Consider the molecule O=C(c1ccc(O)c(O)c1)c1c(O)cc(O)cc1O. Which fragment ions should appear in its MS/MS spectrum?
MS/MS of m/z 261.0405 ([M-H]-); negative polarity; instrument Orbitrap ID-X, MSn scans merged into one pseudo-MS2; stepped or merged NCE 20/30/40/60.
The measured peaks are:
- BIG PEAKS [over 30%]: 261.0393 [C13H9O6-] / 151.0032 [C7H3O4-] / 109.0293 [C6H5O2-] / 107.0138 [C6H3O2-] / 83.0137 / 65.0031 / 63.0238 [C5H3-] / 41.0031
- MID-SIZE PEAKS [5 to 30%]: 169.0139 / 108.0217 [C6H4O2-] / 91.0189 [C6H3O-]
- SMALL PEAKS [up to 5%]: 125.0242 [C6H5O3-] / 89.0033 [C6HO-] / 81.0344 [C5H5O-] / 63.9954 / 61.0083 [C5H-] / 57.0344
